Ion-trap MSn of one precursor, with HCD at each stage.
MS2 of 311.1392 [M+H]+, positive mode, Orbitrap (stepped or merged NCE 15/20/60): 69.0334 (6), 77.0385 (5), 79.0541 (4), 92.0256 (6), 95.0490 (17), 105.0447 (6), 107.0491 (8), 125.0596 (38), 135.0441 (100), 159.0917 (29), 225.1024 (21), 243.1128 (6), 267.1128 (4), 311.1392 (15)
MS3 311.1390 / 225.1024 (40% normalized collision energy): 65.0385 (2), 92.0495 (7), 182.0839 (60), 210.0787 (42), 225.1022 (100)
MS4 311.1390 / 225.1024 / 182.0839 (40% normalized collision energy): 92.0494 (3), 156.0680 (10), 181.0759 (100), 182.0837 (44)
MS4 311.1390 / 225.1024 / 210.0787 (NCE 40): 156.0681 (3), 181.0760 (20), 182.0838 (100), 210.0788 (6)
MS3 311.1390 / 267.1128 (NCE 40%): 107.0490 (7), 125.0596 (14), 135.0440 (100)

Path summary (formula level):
C18H19N2O3+, minus C4H6O2 gives C14H13N2O+, minus C2H3O gives C12H10N2+
C18H19N2O3+, minus C4H6O2 gives C14H13N2O+, minus CH3 gives C13H10N2O+
C18H19N2O3+, minus C2H4O gives C16H15N2O2+
Composition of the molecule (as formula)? C18H18N2O3
Assigned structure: COc1cccc(C(=O)N2c3ccccc3NC(=O)CC2C)c1
